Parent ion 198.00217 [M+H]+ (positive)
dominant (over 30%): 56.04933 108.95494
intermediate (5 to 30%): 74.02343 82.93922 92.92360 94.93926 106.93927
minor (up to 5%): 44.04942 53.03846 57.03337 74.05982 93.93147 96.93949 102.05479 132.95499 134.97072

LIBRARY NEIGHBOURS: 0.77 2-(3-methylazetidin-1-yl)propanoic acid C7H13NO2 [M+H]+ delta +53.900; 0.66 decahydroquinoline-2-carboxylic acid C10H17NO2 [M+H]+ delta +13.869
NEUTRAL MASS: 196.9955
FORMULA: C5H11NO2Se
FRAGMENTS: 108.95494 C2H5Se+, 94.93926 CH3Se+, 92.92360 CHSe+, 82.93922 H3Se+, 56.04933 C3H6N+
RDBE: 1
SMILES: C[Se]CCC(N)C(=O)O
NAME: L-selenomethionine
REPORTED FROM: Homo sapiens, Allium sativum
INSTRUMENT: Orbitrap ID-X
COLLISION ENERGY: NCE 60
